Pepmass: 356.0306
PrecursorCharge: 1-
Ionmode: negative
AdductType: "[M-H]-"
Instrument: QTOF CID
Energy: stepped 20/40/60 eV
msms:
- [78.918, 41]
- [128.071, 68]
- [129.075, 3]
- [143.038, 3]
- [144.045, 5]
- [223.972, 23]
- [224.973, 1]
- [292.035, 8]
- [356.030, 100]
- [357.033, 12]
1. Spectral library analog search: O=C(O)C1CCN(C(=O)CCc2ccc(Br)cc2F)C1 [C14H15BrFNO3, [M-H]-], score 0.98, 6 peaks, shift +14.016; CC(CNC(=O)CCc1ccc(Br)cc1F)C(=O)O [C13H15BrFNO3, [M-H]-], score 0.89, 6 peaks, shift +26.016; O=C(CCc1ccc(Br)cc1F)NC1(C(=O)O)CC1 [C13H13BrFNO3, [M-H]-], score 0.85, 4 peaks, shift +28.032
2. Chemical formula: C15H17BrFNO3
3. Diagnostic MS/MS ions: 78.918 = bromide
4. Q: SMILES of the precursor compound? CC1(C(=O)O)CCN(C(=O)CCc2ccc(Br)cc2F)C1
5. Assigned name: 1-[3-(4-bromo-2-fluorophenyl)propanoyl]-3-methylpyrrolidine-3-carboxylic acid
